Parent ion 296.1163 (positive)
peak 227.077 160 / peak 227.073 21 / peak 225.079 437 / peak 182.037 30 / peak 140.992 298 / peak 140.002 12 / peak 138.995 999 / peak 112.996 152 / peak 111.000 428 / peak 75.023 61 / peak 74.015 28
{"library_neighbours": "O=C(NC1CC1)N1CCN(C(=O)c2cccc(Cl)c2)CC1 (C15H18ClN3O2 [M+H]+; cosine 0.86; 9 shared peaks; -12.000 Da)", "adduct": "[M+H]+", "neutral_mass": "295.1088", "candidate_formulas": "C11H21NO6S (+0.2 ppm), C14H18ClN3O2 (+0.9 ppm), C7H18ClN9S (-1.4 ppm), C9H15F6N3O (-9.9 ppm); 30 CHNOPSFCl formulas within 10 ppm", "formula": "C14H18ClN3O2", "smiles": "CCNC(=O)N1CCN(C(=O)c2ccccc2Cl)CC1", "instrument": "Bruker timsTOF Pro 2", "collision_energy": "stepped 20/40/60 eV", "ccs": "165.2"}
